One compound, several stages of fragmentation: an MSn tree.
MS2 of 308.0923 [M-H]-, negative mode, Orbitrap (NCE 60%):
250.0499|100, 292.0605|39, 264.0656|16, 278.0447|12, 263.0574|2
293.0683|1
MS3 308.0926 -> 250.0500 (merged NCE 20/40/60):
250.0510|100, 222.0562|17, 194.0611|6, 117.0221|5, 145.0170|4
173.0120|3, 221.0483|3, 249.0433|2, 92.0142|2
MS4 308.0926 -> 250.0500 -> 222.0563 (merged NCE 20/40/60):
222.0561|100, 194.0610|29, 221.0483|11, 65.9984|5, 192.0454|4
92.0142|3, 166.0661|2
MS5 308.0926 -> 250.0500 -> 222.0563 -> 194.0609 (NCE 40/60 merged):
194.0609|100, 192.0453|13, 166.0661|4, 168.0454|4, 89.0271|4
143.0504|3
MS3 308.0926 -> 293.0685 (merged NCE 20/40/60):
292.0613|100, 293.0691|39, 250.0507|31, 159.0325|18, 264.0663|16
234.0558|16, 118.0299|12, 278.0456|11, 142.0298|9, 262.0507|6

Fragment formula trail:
C18H14NO4- -(C3H6O)-> C15H8NO3- -(CO)-> C14H8NO2- -(CO)-> C13H8NO-
C18H14NO4- -(CH3)-> C17H11NO4-
- Neutral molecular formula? C18H15NO4
- Top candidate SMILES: COc1cc2[nH]cc(C(=O)c3ccccc3)c(=O)c2cc1OC
